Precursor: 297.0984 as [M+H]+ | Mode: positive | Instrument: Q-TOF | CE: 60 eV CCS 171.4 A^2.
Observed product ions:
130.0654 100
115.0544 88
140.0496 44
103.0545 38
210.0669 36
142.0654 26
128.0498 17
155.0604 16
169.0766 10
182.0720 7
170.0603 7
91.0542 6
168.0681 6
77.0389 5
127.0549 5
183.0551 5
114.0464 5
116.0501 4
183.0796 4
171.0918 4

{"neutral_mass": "296.0909", "precursor_ion": "C15H13N4O3+", "fragments": "103.0545 C8H7+; 91.0542 C7H7+; 77.0389 C6H5+", "diagnostic_ions": "91.0542 = benzyl/tropylium; 77.0389 = phenyl", "formula": "C15H12N4O3", "rdbe": "12", "groups": "phenol, benzene ring, pyrimidine", "smiles": "Cn1c(=O)[nH]c(=O)c2nc(C=Cc3ccccc3)c(O)nc21"}
